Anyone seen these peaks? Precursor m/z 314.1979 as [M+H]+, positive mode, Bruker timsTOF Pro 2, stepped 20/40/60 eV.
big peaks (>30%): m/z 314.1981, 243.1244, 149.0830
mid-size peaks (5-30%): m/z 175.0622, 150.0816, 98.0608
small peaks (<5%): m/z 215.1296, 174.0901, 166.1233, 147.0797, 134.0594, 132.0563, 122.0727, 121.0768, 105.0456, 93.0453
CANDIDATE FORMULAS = C17H23N5O (+1.2 ppm), C16H28ClN3O (-4.7 ppm), C14H29F2NO2S (+6.1 ppm), C11H28ClN5O3 (+8.2 ppm), C13H29ClFN3O2 (-8.3 ppm); 18 CHNOPSFCl formulas within 10 ppm
FORMULA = C17H23N5O
PRECURSOR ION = C17H24N5O+
FRAGMENTS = 243.1244 C13H15N4O+; 215.1296 C12H15N4+; 166.1233 C10H16NO+; 149.0830 C7H9N4+; 98.0608 C5H8NO+
NEUTRAL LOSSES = C4H9N (pyrrolidine) to 243.1244
GROUPS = amide, pyridine, pyrrolidine, pyrazole
NAME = 1-methyl-N-[(1S,3R)-3-(pyrrolidine-1-carbonyl)cyclopentyl]-1H-pyrazolo[3,4-b]pyridin-4-amine
SMILES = Cn1ncc2c(NC3CCC(C(=O)N4CCCC4)C3)ccnc21
